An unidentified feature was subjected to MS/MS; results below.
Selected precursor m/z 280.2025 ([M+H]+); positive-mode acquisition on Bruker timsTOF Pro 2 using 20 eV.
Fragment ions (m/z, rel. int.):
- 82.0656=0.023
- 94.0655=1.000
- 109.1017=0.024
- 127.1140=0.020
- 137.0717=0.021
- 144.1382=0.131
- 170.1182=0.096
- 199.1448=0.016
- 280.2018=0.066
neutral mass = 279.1947
formula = C15H25N3O2
rdbe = 5
smiles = CC(C)C1OCCC1CNC(=O)NCc1ccn(C)c1
